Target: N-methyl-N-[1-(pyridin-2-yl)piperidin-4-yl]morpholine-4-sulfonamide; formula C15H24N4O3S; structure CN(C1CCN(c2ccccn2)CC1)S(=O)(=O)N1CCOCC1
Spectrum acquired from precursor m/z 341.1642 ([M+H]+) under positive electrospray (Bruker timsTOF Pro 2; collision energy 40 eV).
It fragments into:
m/z (Th) = 107.0608, 161.1080, 133.0768, 78.0344, 159.0920, 146.0844
height = 100, 34, 18, 7, 3, 2
ion = C6H7N2+, C10H13N2+, C8H9N2+, C5H4N+, C10H11N2+, C9H10N2+
